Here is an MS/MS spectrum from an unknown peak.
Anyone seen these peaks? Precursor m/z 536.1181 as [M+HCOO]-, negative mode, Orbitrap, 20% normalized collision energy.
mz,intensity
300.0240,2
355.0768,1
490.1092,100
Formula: C25H22ClN5O2S
Smiles: Cc1sc2c(c1C)C(c1ccc(Cl)cc1)=NC(CC(=O)Nc1ccc(O)cc1)c1nnc(C)n1-2
Name: birabresib
